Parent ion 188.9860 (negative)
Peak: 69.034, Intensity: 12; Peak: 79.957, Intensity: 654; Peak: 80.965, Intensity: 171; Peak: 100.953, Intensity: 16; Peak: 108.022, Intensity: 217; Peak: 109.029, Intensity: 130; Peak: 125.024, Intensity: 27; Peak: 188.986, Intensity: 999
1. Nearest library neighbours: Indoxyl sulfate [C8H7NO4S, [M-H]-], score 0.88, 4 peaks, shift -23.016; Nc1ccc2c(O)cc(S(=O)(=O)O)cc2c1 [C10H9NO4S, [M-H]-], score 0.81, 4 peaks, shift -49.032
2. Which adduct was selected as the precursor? [M-H]-
3. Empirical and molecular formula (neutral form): C6H6O5S
4. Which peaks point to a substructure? 79.957 = SO3 radical anion
5. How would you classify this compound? Benzene and substituted derivatives / Benzenesulfonic acids and derivatives
6. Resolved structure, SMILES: O=S(=O)(O)c1cc(O)ccc1O
7. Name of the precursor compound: 2,5-Dihydroxybenzenesulfonic Acid
8. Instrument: Orbitrap ID-X, MSn scans merged into one pseudo-MS2
9. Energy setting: stepped or merged NCE 20/40/45/60
